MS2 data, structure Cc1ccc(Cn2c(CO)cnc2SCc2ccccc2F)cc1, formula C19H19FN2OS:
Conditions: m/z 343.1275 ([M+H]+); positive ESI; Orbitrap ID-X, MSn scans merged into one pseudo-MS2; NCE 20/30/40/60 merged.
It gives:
# High [>30%]
83.0290 105.0697 [C8H9+] 109.0447 [C7H6F+]
# Mid [5-30%]
51.0229 57.0134 59.0291 63.0228 77.0385 [C6H5+] 79.0541 [C6H7+] 95.0490 221.0546 [C11H10FN2S+] 343.1277 [C19H20FN2OS+]
# Low [<5%]
53.0385 89.0385 [C7H5+] 98.0599 103.0541 [C8H7+] 239.0651 [C11H12FN2OS+]
